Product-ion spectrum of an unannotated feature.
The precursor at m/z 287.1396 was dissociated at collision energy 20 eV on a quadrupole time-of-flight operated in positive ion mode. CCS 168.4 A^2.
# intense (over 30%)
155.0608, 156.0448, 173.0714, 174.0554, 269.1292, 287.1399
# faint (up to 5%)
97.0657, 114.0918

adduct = [M+H]+
formula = C16H18N2O3
smiles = O=C(NC1(CO)CCOCC1)c1cccc2cccnc12
